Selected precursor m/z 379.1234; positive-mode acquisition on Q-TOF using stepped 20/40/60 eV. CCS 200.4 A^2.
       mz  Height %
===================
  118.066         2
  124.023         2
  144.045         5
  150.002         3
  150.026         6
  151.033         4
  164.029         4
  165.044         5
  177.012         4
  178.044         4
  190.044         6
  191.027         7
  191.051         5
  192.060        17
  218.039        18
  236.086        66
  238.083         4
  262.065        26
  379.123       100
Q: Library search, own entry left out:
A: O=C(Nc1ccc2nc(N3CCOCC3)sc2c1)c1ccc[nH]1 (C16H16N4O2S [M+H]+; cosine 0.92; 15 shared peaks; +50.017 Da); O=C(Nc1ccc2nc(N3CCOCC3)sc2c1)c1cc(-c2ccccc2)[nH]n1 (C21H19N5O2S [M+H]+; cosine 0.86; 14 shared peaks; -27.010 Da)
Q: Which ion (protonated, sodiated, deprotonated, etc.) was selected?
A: [M+H]+
Q: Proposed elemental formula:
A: C20H18N4O2S
Q: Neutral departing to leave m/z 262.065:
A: C8H7N
Q: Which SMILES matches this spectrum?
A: O=C(Nc1ccc2nc(N3CCOCC3)sc2c1)c1cc2ccccc2[nH]1
Q: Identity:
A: N-[2-(morpholin-4-yl)-1,3-benzothiazol-6-yl]-1H-indole-2-carboxamide
